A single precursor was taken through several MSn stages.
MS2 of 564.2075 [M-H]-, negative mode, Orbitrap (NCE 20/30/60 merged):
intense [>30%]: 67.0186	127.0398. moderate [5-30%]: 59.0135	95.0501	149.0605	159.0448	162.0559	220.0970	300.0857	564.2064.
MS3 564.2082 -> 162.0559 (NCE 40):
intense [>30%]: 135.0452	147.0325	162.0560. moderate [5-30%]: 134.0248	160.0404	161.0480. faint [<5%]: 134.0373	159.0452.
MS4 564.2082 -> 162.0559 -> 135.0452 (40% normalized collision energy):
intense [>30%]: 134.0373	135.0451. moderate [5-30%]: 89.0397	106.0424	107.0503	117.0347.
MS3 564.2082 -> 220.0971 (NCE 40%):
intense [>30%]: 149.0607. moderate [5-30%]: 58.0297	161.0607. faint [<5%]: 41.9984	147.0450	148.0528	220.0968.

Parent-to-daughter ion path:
C27H34NO12- -(C18H26O10)-> C9H8NO2- -(CHN)-> C8H7O2-
C27H34NO12- -(C15H20O9)-> C12H14NO3-
What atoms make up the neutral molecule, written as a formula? C27H35NO12
Ontology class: Prenol lipids / Terpene glycosides
Pathway/superclass/class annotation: Alkaloids / Tyrosine alkaloids
Write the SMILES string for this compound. C=CC1C(OC2OC(CO)C(O)C(O)C2O)OC=C(C(=O)OC)C1CC1c2cc(O)c(O)cc2CCN1C(C)=O
Compound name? Ipecoside
